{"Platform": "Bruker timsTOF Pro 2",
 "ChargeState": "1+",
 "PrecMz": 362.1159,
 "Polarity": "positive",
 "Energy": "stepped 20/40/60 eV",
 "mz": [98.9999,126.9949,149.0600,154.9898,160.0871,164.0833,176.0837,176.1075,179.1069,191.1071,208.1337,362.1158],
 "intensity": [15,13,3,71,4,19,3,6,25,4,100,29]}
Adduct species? [M+H]+. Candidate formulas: C12H26Cl2N3O3P (-0.7 ppm), C19H20ClNO4 (+1.5 ppm), C17H25ClFNS2 (-4.1 ppm), C12H22F2NO7P (-4.4 ppm), C12H22F3N3O2S2 (-5.3 ppm); 97 CHNOPSFCl formulas within 10 ppm. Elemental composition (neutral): C19H20ClNO4. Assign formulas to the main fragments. 208.1337 C12H18NO2+, 179.1069 C11H15O2+, 154.9898 C7H4ClO2+. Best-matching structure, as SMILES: COc1cc2c(cc1OC)CCN(C(=O)c1cc(Cl)ccc1O)CC2.
